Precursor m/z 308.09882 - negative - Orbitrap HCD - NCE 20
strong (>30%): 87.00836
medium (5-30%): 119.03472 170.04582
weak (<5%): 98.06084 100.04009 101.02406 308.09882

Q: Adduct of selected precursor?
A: [M-H]-
Q: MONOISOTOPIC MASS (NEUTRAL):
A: 309.1060
Q: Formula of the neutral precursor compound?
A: C11H19NO9
Q: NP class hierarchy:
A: Carbohydrates > Aminosugars and aminoglycosides > Aminosugars
Q: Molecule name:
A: N-acetylneuraminic acid
Q: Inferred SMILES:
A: CC(=O)NC1C(O)CC(O)(C(=O)O)OC1C(O)C(O)CO
